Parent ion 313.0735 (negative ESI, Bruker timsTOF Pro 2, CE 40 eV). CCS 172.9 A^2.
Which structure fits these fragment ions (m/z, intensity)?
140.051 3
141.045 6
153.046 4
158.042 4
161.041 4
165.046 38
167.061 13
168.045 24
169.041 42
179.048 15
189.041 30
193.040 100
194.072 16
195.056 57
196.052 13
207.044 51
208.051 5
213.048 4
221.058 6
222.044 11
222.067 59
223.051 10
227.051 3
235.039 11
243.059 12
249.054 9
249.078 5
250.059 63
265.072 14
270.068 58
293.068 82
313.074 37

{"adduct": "[M-H]-", "fragments": "293.068 C15H9N4O3-; 265.072 C14H9N4O2-; 189.041 C8H5N4O2-", "formula": "C15H11FN4O3", "groups": "phenol; benzene ring; pyrimidine; aryl fluoride", "smiles": "Cn1c(=O)[nH]c(=O)c2nc(C=Cc3ccccc3F)c(O)nc21", "name": "6-[2-(2-fluorophenyl)ethenyl]-7-hydroxy-1-methyl-1,2,3,4-tetrahydropteridine-2,4-dione"}
